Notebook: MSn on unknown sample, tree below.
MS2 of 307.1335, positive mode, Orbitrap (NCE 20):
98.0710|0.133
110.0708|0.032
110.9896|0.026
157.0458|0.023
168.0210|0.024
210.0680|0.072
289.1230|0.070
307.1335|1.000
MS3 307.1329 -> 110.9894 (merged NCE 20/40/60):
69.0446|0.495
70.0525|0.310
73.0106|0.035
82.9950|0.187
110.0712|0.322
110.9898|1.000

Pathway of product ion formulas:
C13H19N6OS+ -(C8H16N6)-> C5H3OS+
1. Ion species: [M+H]+
2. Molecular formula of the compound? C13H18N6OS
3. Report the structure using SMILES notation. n1c(CNC(=O)c2ccsc2)nc(N(C)C)nc1N(C)C
